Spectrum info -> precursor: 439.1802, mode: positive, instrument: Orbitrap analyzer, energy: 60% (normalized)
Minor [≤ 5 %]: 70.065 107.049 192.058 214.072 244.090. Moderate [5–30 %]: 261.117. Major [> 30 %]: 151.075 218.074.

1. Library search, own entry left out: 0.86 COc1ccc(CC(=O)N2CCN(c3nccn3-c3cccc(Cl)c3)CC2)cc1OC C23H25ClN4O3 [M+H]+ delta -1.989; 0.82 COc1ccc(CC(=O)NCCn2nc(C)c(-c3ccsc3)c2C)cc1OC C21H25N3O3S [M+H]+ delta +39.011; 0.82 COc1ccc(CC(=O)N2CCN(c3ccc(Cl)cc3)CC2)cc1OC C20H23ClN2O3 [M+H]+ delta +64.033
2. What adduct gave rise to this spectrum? [M+H]+
3. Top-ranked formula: C23H26N4O3S
4. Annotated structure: COc1ccc(CC(=O)N2CCN(c3ccc(-c4nc(C)cs4)cn3)CC2)cc1OC
5. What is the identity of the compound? 2-(3,4-DIMETHOXYPHENYL)-1-{4-[5-(4-METHYL-1,3-THIAZOL-2-YL)PYRIDIN-2-YL]PIPERAZIN-1-YL}ETHAN-1-ONE
